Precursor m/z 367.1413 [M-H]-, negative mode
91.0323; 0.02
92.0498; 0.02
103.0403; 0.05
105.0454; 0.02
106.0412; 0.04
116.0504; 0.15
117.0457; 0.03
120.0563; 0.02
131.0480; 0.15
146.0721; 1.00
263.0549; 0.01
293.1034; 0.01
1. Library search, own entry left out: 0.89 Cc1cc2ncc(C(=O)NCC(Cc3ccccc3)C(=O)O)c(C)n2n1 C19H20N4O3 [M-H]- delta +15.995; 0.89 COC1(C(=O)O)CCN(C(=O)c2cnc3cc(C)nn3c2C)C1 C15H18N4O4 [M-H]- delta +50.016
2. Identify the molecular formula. C19H20N4O4
3. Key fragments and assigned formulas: 146.0721 C8H8N3-; 116.0504 C8H6N-
4. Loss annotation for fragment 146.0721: C11H11NO4
5. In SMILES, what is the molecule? COc1cccc(C(CC(=O)O)NC(=O)c2cnc3cc(C)nn3c2C)c1
6. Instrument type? Bruker timsTOF Pro 2
7. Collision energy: 60 eV
8. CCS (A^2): 205.6
